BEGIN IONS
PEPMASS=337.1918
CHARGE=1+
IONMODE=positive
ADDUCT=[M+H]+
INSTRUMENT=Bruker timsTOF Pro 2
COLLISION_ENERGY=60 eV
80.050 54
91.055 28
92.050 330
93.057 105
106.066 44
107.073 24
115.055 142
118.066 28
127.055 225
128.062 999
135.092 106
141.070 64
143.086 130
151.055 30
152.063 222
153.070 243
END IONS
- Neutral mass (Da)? 336.1838
- Formula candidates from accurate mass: C18H25FN2O3 (-1.2 ppm), C12H26FN6O2P (+1.9 ppm), C21H24N2O2 (+2.2 ppm), C14H29N2O5P (+9.3 ppm); 32 CHNOPSFCl formulas within 10 ppm
- Top-ranked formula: C21H24N2O2
- Output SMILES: COCCN(Cc1ccccn1)C(=O)C1CC12CCc1ccccc12
